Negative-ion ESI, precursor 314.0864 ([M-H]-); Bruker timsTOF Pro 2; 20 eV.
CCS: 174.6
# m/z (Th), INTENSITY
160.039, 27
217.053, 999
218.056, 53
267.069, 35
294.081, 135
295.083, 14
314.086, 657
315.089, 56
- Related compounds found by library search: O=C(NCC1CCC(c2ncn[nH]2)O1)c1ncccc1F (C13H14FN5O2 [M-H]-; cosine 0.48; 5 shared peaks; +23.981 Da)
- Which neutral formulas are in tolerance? C15H11F2N5O (+1.6 ppm), C12H12F3N5O2 (-2.0 ppm), C11H16F3NO6 (+2.2 ppm), C15H14FN5S (-5.5 ppm); 50 CHNOPSFCl formulas within 10 ppm
- Neutral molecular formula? C15H11F2N5O
- Key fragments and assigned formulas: 294.081 C15H9FN5O-; 217.053 C10H6FN4O-
- What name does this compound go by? 3-fluoro-N-{5-[(4-fluorophenyl)methyl]-4H-1,2,4-triazol-3-yl}pyridine-4-carboxamide
- SMILES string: O=C(Nc1nnc(Cc2ccc(F)cc2)[nH]1)c1ccncc1F
